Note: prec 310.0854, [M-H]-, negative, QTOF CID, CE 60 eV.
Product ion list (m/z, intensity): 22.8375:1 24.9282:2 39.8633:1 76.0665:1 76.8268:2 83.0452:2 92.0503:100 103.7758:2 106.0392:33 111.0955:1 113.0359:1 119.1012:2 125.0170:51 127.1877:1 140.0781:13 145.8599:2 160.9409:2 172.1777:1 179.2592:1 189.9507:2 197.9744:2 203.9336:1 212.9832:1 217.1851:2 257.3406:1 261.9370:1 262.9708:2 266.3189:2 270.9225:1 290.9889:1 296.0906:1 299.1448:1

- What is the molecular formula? C15H18ClNO4
- Inferred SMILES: O=C(O)c1cccc(Cl)c1CN1CCOC2COCCC21
